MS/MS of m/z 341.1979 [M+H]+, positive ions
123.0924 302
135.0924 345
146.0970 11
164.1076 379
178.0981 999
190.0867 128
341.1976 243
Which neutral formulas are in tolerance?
C14H27F3N4S (-0.7 ppm), C19H24N4O2 (+2.1 ppm), C16H28N4O2S (-7.9 ppm); 39 CHNOPSFCl formulas within 10 ppm
Molecular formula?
C19H24N4O2
Identified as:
N-{[2-(dimethylamino)pyridin-3-yl]methyl}-1-(hydroxymethyl)-1,2,3,4-tetrahydroisoquinoline-2-carboxamide
Predicted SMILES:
CN(C)c1ncccc1CNC(=O)N1CCc2ccccc2C1CO
Instrument:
Bruker timsTOF Pro 2
Energy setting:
20 eV
CCS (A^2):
183.6
